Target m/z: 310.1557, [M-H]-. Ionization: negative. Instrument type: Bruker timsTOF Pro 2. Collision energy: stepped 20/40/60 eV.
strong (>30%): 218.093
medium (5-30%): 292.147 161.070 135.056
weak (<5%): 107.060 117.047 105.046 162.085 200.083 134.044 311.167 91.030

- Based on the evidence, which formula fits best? C18H21N3O2
- What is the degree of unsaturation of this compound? 10
- Suggested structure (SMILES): C=CCNC(=O)c1ccc(NCC(O)Cc2ccccc2)nc1
